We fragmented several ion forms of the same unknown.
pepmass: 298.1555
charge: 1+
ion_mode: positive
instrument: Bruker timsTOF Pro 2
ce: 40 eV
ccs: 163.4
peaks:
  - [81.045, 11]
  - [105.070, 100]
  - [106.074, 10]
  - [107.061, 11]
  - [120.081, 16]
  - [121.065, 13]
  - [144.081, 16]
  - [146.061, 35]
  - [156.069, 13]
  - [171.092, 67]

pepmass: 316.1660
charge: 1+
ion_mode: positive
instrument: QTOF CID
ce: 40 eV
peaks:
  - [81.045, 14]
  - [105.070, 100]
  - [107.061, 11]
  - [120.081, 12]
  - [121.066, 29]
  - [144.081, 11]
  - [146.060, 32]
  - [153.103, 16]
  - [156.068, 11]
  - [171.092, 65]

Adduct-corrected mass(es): 315.1588 from 298.1555 as [M+H-H2O]+; 315.1587 from 316.1660 as [M+H]+.
Proposed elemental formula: C17H21N3O3
Which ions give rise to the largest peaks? from the [M+H]+ precursor, 153.103 C8H13N2O+; 146.060 C9H8NO+; 121.066 C8H9O+; 105.070 C8H9+; 81.045 C4H5N2+
Propose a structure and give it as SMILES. C1(C(=O)NCc2cccc(CO)c2)CCCOC1c1cn[nH]c1
